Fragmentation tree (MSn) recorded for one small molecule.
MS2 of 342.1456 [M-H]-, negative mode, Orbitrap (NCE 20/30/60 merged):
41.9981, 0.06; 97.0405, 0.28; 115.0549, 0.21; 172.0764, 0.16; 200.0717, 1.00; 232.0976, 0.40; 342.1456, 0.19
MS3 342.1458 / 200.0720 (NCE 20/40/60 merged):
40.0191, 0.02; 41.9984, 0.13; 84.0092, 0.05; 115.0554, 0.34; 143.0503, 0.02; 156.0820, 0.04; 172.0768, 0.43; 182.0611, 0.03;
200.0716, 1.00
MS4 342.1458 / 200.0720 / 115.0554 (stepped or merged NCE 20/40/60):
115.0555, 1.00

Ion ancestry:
C18H20N3O4-, minus C6H10N2O2 gives C12H10NO2-, minus C3H3NO2 gives C9H7-
formula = C18H21N3O4
smiles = COC(=O)C(Cc1c[nH]n(C)c1=O)NC(=O)C1Cc2ccccc2C1
